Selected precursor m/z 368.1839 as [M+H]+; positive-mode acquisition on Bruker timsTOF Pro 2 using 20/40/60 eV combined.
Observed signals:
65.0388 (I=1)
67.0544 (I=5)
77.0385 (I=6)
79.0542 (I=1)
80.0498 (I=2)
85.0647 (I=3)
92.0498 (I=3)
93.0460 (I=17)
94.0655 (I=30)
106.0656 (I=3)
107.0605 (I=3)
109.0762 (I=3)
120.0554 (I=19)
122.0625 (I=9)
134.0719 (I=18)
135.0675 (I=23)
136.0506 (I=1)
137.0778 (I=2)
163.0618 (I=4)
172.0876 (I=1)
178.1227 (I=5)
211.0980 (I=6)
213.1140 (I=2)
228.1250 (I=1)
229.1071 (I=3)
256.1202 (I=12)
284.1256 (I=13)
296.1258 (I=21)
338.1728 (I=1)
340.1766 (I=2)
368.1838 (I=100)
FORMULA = C18H21N7O2
SMILES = n1c(-c2nccc(C)n2)noc1C1CCc2nnn(C3CCOCC3)c2C1
